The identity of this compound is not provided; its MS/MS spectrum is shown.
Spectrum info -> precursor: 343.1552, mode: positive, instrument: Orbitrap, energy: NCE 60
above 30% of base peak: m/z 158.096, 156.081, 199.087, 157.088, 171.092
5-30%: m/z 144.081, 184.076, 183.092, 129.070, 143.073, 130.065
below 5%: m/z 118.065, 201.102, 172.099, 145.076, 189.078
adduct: [M+H]+
formula: C21H18N4O
smiles: Cc1ccc2nc(C)c(C(=O)NN=Cc3c[nH]c4ccccc34)cc2c1
